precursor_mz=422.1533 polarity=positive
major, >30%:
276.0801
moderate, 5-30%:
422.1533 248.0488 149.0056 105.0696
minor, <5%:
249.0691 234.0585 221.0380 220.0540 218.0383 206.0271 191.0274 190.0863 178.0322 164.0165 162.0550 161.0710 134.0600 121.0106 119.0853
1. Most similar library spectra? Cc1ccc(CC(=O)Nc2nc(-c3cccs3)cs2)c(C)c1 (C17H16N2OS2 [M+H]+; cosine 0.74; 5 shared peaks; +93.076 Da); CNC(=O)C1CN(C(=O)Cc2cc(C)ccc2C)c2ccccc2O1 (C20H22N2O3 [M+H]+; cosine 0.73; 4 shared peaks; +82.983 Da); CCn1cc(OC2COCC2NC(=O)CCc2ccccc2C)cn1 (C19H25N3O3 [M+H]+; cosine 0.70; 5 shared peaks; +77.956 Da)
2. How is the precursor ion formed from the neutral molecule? [M+H]+
3. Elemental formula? C23H23N3O3S
4. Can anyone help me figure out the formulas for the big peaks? 276.0801 C13H14N3O2S+, 248.0488 C11H10N3O2S+, 220.0540 C10H10N3OS+, 191.0274 C9H7N2OS+, 105.0696 C8H9+
5. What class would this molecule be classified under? Benzoxazines / Benzoxazinones
6. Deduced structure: CCN1C(=O)COc2ccc(-c3csc(NC(=O)CCc4ccc(C)cc4)n3)cc21
7. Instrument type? Orbitrap ID-X, MSn scans merged into one pseudo-MS2
8. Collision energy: merged NCE 20/30/40/60
